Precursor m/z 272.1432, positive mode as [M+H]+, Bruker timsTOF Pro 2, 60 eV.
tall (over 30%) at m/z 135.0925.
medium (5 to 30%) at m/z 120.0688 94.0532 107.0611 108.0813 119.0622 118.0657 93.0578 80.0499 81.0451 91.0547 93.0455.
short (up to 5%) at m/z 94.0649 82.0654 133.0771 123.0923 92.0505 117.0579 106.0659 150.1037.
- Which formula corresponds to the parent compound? C12H21N3O2S
- Top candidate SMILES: CCCCS(=O)(=O)NCc1cn2c(n1)CCCC2
- Putative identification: N-({5H,6H,7H,8H-imidazo[1,2-a]pyridin-2-yl}methyl)butane-1-sulfonamide
